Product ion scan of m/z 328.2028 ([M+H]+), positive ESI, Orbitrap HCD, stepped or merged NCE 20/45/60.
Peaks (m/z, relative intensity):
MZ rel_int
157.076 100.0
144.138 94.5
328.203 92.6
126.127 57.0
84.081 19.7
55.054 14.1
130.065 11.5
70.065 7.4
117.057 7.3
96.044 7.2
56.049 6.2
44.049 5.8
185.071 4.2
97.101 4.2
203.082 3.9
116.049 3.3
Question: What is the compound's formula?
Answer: C19H25N3O2
Question: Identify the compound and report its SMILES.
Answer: CCC1(CO)CCN(C(=O)Cc2ccn(-c3ccccc3)n2)CC1
